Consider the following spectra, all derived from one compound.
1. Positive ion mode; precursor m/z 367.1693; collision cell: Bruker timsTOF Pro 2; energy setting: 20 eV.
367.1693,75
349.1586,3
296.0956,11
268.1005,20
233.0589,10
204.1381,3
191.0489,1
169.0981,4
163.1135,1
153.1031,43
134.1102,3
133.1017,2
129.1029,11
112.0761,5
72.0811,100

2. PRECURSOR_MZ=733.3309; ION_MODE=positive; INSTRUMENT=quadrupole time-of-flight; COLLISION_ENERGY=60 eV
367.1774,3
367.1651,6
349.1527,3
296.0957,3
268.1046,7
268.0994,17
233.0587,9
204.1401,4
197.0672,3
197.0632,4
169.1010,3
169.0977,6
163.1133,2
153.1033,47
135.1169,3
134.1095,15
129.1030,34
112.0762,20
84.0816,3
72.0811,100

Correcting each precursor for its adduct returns 366.1620 from 367.1693 as [M+H]+; 366.1618 from 733.3309 as [2M+H]+.
1. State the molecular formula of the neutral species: C18H26N2O4S
2. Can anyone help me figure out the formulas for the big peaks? from the [2M+H]+ precursor, 268.0994 C13H18NO3S+, 153.1033 C8H13N2O+, 129.1030 C6H13N2O+, 112.0762 C6H10NO+, 72.0811 C4H10N+
3. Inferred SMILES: Cc1cc(C)c(C)c(S(=O)(=O)CC(=O)NCC(=O)N2CCCC2)c1C
